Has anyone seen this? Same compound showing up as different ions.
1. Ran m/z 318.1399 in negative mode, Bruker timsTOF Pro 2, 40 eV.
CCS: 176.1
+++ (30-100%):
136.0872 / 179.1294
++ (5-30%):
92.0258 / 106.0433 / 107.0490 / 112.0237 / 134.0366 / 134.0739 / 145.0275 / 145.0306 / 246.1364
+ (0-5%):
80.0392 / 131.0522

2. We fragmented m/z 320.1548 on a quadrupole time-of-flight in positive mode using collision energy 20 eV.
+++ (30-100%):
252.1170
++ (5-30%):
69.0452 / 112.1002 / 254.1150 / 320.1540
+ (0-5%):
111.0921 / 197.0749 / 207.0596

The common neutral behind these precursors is 319.1472 from 318.1399 as [M-H]-, 319.1475 from 320.1548 as [M+H]+.
Q: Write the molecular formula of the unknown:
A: C15H21N5OS
Q: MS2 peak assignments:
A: from the [M-H]- precursor, 179.1294 C9H15N4-; 136.0872 C7H10N3-; 134.0366 C6H4N3O-; 112.0237 C5H6NS-; 92.0258 C4H2N3-
Q: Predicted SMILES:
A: CCc1ncc(C(=O)N2CCN(CC)C(c3ncc[nH]3)C2)s1
